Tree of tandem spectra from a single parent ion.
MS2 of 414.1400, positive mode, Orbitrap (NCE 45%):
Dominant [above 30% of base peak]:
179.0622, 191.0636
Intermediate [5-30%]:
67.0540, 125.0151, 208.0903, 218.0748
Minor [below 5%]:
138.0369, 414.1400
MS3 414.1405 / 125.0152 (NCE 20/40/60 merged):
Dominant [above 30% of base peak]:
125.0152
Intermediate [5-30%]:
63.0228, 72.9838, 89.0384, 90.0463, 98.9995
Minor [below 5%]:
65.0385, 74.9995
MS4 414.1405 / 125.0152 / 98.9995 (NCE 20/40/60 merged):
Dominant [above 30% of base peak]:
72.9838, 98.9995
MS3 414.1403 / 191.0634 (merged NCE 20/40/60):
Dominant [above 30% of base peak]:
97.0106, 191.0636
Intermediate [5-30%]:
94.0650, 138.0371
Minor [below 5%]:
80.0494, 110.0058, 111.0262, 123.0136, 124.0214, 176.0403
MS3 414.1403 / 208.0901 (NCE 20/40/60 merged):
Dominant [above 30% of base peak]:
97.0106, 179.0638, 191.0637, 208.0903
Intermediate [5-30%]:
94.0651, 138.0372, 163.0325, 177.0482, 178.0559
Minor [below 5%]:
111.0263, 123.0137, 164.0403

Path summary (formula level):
C22H25ClN3OS+, minus C15H19N3OS gives C7H6Cl+, minus C2H2 gives C5H4Cl+
C22H25ClN3OS+, minus C12H14ClNO gives C10H11N2S+
C22H25ClN3OS+, minus C12H11ClO gives C10H14N3S+
1. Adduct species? [M+H]+
2. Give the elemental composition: C22H24ClN3OS
3. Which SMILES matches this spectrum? Cn1cc(-c2cccs2)nc1CCNC(=O)C1(c2ccc(Cl)cc2)CCCC1
